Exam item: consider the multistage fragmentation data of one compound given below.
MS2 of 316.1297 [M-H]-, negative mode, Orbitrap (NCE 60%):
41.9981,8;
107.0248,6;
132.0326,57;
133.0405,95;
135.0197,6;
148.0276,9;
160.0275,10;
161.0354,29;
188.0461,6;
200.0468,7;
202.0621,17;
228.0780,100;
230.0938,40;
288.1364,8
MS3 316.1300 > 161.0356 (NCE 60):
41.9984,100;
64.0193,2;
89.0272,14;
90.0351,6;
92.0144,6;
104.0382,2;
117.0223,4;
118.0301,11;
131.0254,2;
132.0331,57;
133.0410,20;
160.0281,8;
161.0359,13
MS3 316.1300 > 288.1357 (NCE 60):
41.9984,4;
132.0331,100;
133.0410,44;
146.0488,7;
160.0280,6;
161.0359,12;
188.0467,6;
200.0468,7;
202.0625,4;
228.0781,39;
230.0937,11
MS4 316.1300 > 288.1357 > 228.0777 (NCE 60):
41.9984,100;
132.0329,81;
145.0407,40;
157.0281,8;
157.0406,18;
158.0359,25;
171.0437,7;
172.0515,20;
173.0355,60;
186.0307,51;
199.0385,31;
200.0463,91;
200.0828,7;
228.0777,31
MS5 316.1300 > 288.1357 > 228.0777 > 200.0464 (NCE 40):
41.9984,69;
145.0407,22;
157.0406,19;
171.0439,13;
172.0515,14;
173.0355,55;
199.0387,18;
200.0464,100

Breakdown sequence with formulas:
C16H18N3O4- -(C8H13NO2)-> C8H5N2O2-
C16H18N3O4- -(CO)-> C15H18N3O3- -(C3H8O)-> C12H10N3O2- -(C2H4)-> C10H6N3O2-
- Formula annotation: C16H19N3O4
- Enter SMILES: CC(C)(O)C1CCCN1C(=O)c1ccc2[nH]c(=O)c(=O)[nH]c2c1
